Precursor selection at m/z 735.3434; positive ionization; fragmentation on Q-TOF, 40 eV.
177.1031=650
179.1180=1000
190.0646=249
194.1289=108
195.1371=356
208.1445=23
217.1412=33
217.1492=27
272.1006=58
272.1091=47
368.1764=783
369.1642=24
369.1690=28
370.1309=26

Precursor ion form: [2M+H]+. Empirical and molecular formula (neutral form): C16H25N5O3S. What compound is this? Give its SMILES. CCn1cc(C2OCCCC2NS(=O)(=O)c2cn(C(C)C)cn2)cn1.
